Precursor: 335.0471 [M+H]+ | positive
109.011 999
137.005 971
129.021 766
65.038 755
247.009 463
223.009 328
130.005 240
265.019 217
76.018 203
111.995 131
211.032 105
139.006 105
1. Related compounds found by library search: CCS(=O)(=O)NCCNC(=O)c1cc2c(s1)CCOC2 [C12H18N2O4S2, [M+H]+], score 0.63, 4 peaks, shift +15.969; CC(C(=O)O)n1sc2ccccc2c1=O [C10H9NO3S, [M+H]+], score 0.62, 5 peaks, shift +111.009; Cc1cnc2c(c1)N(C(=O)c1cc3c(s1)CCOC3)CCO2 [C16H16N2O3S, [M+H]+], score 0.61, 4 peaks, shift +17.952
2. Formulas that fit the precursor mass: C12H11N6O2PS (-1.1 ppm), C13H11ClN6OS (-1.6 ppm), C13H17Cl2N2O2P (-1.9 ppm), C10H20ClO6PS (-2.5 ppm); 57 CHNOPSFCl formulas within 5 ppm
3. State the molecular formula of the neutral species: C13H11ClN6OS
4. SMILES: O=C(CC(c1ccsc1)n1cnnn1)Nc1ccc(Cl)cn1
5. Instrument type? Orbitrap ID-X, MSn scans merged into one pseudo-MS2
6. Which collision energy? merged NCE 20/30/40/60
